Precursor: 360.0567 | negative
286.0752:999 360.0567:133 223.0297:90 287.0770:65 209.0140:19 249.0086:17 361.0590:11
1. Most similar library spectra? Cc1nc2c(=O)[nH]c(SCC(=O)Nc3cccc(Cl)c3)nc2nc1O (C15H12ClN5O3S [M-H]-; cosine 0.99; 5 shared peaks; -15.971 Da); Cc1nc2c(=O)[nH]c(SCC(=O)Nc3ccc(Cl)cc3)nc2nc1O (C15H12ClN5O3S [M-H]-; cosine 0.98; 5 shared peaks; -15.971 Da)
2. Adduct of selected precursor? [M-H]-
3. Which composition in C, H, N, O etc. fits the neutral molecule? C15H12FN5O3S
4. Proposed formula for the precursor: C15H11FN5O3S-
5. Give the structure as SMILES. Cc1nc2c(=O)[nH]c(SCC(=O)Nc3ccc(F)cc3)nc2nc1O
6. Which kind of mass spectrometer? Bruker timsTOF Pro 2
7. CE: 20 eV
8. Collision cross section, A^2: 180.0
